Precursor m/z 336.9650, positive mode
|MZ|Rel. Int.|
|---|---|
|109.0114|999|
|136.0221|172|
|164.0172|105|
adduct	[M+H]+
neutral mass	335.9568
formula	C13H9BrN2O2S
fragments	164.0172 C8H6NOS+; 136.0221 C7H6NS+
rdbe	10
smiles	O=c1ccc(Br)cn1Cc1coc(-c2cccs2)n1
instrument	Bruker timsTOF Pro 2
collision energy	40 eV
ccs	161.9
